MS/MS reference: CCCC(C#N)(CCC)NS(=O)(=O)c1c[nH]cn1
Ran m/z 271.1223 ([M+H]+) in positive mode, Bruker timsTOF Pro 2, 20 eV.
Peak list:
244.1120 100
148.0183 16
133.0073 6
130.9918 11
130.1237 5
128.1079 6
117.0125 13
113.1205 20
112.1128 53
98.0970 5
95.0859 4
85.0888 4
Ion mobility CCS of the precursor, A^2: 165.9
